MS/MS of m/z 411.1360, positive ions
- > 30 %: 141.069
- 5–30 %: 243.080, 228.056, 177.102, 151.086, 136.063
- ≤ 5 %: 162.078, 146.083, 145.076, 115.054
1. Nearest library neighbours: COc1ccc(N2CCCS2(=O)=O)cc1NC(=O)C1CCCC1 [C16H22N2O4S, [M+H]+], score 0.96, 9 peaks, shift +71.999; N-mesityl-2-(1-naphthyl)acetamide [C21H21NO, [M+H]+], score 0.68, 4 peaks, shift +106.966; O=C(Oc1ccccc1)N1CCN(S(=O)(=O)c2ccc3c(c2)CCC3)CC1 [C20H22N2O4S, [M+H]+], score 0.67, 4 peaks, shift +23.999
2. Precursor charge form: [M+H]+
3. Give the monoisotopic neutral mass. 410.1300
4. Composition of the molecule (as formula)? C22H22N2O4S
5. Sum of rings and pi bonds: 13
6. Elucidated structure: COc1ccc(N2CCCS2(=O)=O)cc1NC(=O)Cc1cccc2ccccc12
7. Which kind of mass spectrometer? Orbitrap ID-X
8. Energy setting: NCE 60
